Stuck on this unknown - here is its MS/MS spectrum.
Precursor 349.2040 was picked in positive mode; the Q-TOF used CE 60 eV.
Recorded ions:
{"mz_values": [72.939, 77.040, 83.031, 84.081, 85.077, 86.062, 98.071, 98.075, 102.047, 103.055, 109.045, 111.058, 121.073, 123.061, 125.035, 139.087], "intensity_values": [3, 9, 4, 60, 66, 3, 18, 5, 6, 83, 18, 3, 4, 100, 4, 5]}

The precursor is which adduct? [M+H]+. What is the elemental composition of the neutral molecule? C18H25FN4O2. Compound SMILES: CC(CC(=O)NC(C)(C)c1noc(CN(C)C)n1)c1ccc(F)cc1.
